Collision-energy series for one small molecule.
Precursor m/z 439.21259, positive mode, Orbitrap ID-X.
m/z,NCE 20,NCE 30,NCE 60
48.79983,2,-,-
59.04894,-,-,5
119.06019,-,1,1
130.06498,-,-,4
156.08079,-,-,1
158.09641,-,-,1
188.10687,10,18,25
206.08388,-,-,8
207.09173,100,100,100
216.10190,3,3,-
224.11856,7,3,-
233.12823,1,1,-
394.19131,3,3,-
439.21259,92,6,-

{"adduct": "[M+H]+", "fragments": "207.09173 C14H11N2+; 188.10687 C12H14NO+", "formula": "C27H26N4O2", "smiles": "COCCn1cc(CC(=O)NC(c2ccccc2)c2nc3ccccc3[nH]2)c2ccccc21"}
